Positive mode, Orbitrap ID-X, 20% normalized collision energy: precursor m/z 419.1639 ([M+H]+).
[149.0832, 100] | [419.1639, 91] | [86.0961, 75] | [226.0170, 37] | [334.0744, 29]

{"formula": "C21H26N2O5S", "smiles": "COc1ccccc1C(CNS(=O)(=O)c1ccc2c(c1)OCO2)N1CCCCC1"}
